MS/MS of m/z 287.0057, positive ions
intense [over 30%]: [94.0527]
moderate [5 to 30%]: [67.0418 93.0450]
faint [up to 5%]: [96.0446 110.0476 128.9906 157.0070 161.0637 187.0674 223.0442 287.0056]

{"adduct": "[M+H]+", "neutral_mass": "285.9979", "candidate_formulas": "C9H2ClF3N6 (+0.9 ppm), C11H8ClFN2O2S (+1.8 ppm), C10H10Cl2F2O3 (+3.2 ppm), C10H13Cl2FO2S (-4.6 ppm), C11H10O5S2 (+5.1 ppm); 61 CHNOPSFCl formulas within 10 ppm", "formula": "C11H8ClFN2O2S", "precursor_ion": "C11H9ClFN2O2S+", "fragments": "94.0527 C5H6N2+; 93.0450 C5H5N2+", "smiles": "O=S(=O)(Nc1ccncc1)c1c(F)cccc1Cl", "instrument": "Bruker timsTOF Pro 2", "collision_energy": "40 eV", "ccs": "157.6"}
